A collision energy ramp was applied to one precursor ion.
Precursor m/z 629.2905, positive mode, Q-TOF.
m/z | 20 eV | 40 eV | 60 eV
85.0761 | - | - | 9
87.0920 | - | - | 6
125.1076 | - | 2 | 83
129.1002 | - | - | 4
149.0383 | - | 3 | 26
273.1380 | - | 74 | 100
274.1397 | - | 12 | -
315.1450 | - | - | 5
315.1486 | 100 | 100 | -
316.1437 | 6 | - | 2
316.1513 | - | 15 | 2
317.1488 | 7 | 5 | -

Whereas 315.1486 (C13H23N4O3S+) is the most intense fragment under gentle conditions, 273.1380 (C11H21N4O2S+) prevails under harsh ones.
adduct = [2M+H]+
formula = C13H22N4O3S
smiles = CC(=O)N1CCN(S(=O)(=O)c2cn[nH]c2C(C)(C)C)CC1
